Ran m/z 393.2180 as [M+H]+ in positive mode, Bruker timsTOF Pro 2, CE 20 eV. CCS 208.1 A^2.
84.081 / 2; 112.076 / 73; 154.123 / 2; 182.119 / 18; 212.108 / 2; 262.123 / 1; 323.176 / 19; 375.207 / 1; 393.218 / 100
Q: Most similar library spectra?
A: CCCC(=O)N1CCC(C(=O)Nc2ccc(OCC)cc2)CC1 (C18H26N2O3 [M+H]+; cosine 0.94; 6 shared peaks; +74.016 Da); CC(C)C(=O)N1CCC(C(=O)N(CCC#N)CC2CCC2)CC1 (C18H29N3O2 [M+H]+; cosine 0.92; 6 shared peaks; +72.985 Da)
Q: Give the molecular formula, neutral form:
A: C24H28N2O3
Q: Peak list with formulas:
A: 323.176 C20H23N2O2+, 182.119 C10H16NO2+, 112.076 C6H10NO+
Q: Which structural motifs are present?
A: amide, benzene ring, piperidine
Q: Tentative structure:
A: CC(C)C(=O)N1CCC(C(=O)Nc2cccc(-c3ccc4c(c3)CCO4)c2)CC1
Q: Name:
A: N-[3-(2,3-dihydro-1-benzofuran-5-yl)phenyl]-1-(2-methylpropanoyl)piperidine-4-carboxamide
